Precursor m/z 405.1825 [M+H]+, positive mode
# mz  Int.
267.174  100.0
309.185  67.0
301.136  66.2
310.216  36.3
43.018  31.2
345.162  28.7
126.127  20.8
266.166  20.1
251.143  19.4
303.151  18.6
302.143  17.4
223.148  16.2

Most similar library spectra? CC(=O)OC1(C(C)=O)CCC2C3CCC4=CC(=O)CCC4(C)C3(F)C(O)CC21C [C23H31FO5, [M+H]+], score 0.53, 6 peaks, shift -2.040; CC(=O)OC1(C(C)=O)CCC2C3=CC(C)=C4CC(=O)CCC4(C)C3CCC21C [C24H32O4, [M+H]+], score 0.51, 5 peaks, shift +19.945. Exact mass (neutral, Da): 404.1754. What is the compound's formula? C23H29ClO4. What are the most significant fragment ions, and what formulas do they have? 345.162 C21H26ClO2+; 309.185 C21H25O2+; 301.136 C19H22ClO+; 267.174 C19H23O+; 43.018 C2H3O+. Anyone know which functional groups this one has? ester, ketone, steroid-type tetracycle. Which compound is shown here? chlormadinone acetate. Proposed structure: CC(=O)OC1(C(C)=O)CCC2C3C=C(Cl)C4=CC(=O)CCC4(C)C3CCC21C. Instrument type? Orbitrap ID-X, MSn scans merged into one pseudo-MS2. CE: NCE 20/30/40/60 merged.
